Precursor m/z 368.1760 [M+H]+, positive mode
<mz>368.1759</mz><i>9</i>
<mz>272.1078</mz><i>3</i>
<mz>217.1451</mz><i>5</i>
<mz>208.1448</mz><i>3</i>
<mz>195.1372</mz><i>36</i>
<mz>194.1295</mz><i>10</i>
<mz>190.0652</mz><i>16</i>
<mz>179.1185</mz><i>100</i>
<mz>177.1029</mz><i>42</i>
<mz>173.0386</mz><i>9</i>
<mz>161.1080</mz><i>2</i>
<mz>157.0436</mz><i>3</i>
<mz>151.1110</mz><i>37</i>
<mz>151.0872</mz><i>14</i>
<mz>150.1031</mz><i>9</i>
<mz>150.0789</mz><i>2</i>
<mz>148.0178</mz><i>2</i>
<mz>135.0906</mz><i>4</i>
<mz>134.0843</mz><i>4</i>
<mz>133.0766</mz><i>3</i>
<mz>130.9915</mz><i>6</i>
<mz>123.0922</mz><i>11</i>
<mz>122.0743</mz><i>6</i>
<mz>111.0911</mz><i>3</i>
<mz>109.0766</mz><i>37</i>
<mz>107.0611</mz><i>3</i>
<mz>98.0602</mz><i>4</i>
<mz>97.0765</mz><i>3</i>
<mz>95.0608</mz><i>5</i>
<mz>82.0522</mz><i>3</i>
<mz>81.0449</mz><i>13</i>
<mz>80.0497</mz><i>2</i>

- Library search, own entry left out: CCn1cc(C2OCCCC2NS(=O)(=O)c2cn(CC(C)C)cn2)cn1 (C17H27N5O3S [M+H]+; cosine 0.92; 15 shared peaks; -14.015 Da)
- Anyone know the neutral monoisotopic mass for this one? 367.1678
- Formula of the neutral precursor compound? C16H25N5O3S
- Major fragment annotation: 179.1185 C10H15N2O+, 177.1029 C10H13N2O+, 151.0872 C8H11N2O+, 109.0766 C6H9N2+, 81.0449 C4H5N2+
- To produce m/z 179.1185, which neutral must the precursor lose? C6H11N3O2S
- Structure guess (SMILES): C(C)n1cc(C2OCCCC2NS(=O)(=O)c2cn(C(C)C)cn2)cn1
- Which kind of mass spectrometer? Bruker timsTOF Pro 2
- Collision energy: stepped 20/40/60 eV
- Collision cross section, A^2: 188.0
